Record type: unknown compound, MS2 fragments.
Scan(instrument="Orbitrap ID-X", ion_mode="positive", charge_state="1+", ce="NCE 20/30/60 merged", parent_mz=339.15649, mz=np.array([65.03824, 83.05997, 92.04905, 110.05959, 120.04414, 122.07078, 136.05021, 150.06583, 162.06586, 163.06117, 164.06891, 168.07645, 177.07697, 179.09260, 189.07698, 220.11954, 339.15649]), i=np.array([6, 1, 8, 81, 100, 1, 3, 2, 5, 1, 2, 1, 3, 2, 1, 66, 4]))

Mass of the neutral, [M+H]+ basis: 339.15649 - 1.0073 = 338.1492 Da
Only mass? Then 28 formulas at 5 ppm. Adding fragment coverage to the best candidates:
C17H18N6O2 +0.3 ppm, 100%
C17H26N2OS2 +1.7 ppm, 96%
C14H19FN6O3 -3.1 ppm, 100%
C15H23N4O3P -4.6 ppm, 100%
Tie-break: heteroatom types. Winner C17H18N6O2 (+0.3 ppm, RDBE 12); runner-up C14H19FN6O3 needs more element kinds.
With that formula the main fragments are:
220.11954 C10H14N5O+, loss of C7H5NO
177.07697 C8H9N4O+, loss of C9H10N2O
162.06586 C8H8N3O+, loss of C9H11N3O
120.04414 C7H6NO+, loss of C10H13N5O
110.05959 C6H8NO+, loss of C11H11N5O
92.04905 C6H6N+, loss of C11H13N5O2
Annotated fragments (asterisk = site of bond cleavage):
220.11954 *N1CCN(c2ncnc3onc(C)c23)CC1
120.04414 *C(=O)Cc1ccccn1
92.04905 *Cc1ccccn1
Solution: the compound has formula C17H18N6O2 and SMILES Cc1noc2ncnc(N3CCN(C(=O)Cc4ccccn4)CC3)c12.
